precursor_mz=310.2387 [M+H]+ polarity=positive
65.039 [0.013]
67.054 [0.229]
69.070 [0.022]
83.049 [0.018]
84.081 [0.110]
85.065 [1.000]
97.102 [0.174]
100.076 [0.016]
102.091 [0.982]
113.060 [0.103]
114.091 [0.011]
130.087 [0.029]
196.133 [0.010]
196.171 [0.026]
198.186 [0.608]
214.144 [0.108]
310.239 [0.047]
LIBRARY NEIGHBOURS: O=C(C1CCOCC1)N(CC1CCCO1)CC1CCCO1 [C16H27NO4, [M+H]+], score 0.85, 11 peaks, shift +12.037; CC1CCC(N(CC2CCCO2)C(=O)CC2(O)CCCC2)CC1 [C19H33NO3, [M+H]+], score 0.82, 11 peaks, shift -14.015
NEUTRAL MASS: 309.2304
FORMULA: C18H31NO3
PRECURSOR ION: C18H32NO3+
FRAGMENTS: 198.186 C12H24NO+; 102.091 C5H12NO+; 85.065 C5H9O+
SMILES: CC1CCC(N(CC2CCCO2)C(=O)C2CCOCC2)CC1
INSTRUMENT: Bruker timsTOF Pro 2
COLLISION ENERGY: 40 eV
CCS: 177.4
